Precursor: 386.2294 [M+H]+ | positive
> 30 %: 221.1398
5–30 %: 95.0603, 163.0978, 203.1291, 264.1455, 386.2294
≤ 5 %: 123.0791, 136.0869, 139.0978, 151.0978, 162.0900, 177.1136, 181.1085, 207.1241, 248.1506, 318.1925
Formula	C19H27N7O2
Precursor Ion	C19H28N7O2+
Fragments	221.1398 C11H17N4O+; 203.1291 C11H15N4+; 163.0978 C8H11N4+
Groups	amide; alcohol; pyrrolidine; imidazole; pyrimidine
Smiles	CN(C)c1cc(N2CC(O)CC2CNC(=O)C2CC(n3ccnc3)C2)ncn1
Instrument	Orbitrap ID-X, MSn scans merged into one pseudo-MS2
Collision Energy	NCE 20/40/45/60 merged
